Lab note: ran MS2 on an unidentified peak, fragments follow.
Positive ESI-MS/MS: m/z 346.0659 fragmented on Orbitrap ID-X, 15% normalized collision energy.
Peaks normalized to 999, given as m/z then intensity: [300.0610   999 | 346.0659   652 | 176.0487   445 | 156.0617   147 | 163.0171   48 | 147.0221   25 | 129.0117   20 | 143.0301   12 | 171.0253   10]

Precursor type [M+H]+; M(neutral) = 346.0659 - 1.0073 = 345.0586 Da.
Against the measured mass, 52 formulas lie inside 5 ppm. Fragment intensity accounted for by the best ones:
C10H20ClN3O4S2 +0.7 ppm, 100%
C11H15F3NO6P -0.8 ppm, 100%
C9H20N3O5PS2 +1.2 ppm, 100%
C13H13F2N3O4S -2.5 ppm, 100%
No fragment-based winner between C13H13F2N3O4S and C10H20ClN3O4S2; C13H13F2N3O4S is assigned (-2.5 ppm, RDBE 8).
The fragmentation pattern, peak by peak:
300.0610 C12H12F2N3O2S+, loss of formic acid (or H2O + CO) (CH2O2)
176.0487 C5H10N3O2S+, loss of C8H4F2O2
156.0617 C8H8F2N+, loss of C5H6N2O4S
Candidate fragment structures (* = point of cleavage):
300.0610 *C(c1c(F)cccc1F)N(C)S(=O)(=O)c1cn(C)cn1
176.0487 *N(C)S(=O)(=O)c1cn(C)cn1
156.0617 *C(c1c(F)cccc1F)N(*)C
Best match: CN(C(C(=O)O)c1c(F)cccc1F)S(=O)(=O)c1cn(C)cn1 [C13H13F2N3O4S]
